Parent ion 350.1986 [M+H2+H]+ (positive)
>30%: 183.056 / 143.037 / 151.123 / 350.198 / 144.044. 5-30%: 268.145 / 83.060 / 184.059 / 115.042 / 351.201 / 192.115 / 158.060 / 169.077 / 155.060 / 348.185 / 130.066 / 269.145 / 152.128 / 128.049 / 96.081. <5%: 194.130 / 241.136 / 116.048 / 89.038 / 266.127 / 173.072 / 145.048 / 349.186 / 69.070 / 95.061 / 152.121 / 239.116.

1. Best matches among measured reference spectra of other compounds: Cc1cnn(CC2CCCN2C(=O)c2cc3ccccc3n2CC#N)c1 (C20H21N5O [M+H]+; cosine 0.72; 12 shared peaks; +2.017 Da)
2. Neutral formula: C20H21N5O
3. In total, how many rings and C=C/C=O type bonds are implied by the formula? 13
4. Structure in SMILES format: Cc1cnn(C2CCCN(C(=O)c3cc4ccccc4n3CC#N)C2)c1
5. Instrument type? Bruker timsTOF Pro 2
6. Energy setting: stepped 20/40/60 eV
7. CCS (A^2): 184.8
